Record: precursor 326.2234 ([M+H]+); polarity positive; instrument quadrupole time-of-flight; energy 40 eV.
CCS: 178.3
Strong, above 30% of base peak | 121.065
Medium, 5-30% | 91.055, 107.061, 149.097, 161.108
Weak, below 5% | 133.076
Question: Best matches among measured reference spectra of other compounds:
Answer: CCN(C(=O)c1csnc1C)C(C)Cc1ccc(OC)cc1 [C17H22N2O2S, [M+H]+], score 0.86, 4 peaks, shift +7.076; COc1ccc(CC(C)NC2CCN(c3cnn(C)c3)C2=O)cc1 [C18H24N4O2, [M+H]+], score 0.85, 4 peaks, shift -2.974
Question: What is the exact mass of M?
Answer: 325.2154
Question: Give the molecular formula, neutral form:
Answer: C20H27N3O
Question: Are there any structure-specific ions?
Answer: 91.055 = benzyl/tropylium
Question: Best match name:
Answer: N-[1-(3-methoxyphenyl)propyl]-1-(pyridin-2-yl)piperidin-4-amine
Question: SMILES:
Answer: C1CC(NC(CC)c2cccc(OC)c2)CCN1c1ccccn1
